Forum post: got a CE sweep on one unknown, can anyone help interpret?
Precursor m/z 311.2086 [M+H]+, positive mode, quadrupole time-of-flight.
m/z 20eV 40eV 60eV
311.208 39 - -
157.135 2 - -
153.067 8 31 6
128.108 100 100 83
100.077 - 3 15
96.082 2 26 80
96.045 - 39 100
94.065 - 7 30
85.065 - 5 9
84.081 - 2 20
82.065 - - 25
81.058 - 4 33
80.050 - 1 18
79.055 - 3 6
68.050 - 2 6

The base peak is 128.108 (C7H14NO+) when the collision energy is low and 96.045 (C5H6NO+) when it is high.
1. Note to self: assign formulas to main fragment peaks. 153.067 C7H9N2O2+, 128.108 C7H14NO+, 100.077 C5H10NO+, 96.082 C6H10N+, 96.045 C5H6NO+, 94.065 C6H8N+, 84.081 C5H10N+, 82.065 C5H8N+
2. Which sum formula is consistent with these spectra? C15H26N4O3
3. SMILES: COC1CC(CN(C)Cc2cn(C)c(=O)n(C)c2=O)N(C)C1
